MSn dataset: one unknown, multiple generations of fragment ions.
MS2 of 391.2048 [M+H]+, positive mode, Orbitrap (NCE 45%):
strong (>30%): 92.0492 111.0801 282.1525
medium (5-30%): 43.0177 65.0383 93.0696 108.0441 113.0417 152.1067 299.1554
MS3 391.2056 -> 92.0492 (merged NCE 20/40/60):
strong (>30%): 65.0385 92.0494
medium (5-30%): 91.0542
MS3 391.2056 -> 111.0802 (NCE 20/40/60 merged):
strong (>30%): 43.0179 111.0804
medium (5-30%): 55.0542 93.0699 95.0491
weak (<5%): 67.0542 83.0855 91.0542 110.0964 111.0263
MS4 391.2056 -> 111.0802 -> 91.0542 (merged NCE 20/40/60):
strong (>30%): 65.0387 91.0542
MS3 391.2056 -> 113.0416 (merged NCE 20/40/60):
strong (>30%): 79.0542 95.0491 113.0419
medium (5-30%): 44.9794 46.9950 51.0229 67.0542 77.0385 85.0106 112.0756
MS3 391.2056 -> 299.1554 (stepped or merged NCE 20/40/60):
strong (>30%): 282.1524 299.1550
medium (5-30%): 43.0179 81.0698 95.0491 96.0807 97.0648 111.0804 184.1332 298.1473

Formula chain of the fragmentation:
C21H31N2O3S+ -(C15H25NO3S)-> C6H6N+
C21H31N2O3S+ -(C14H20N2O2S)-> C7H11O+ -(H4O)-> C7H7+
Formula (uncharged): C21H30N2O3S. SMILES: CC12CC(CN3CCOC4(CCS(=O)(=Nc5ccccc5)CC4)C3)(CO1)C2.
